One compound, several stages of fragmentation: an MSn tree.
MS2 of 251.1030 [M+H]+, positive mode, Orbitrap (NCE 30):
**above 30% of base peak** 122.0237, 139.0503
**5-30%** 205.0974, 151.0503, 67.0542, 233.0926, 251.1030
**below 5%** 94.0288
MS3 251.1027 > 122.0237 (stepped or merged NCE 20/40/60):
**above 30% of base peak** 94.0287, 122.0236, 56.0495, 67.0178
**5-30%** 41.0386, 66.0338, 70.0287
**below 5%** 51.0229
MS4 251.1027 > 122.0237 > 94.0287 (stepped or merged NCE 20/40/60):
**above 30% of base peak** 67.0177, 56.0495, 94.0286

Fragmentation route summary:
C12H15N2O4+ -(C6H11NO2)-> C6H4NO2+ -(CO)-> C5H4NO+
Question: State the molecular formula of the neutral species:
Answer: C12H14N2O4
Question: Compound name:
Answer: 1-{[(2-oxo-1,2-dihydropyridin-4-yl)formamido]methyl}cyclobutane-1-carboxylic acid
Question: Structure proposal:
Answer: C(=O)(O)C1(CNC(=O)c2cc[nH]c(=O)c2)CCC1
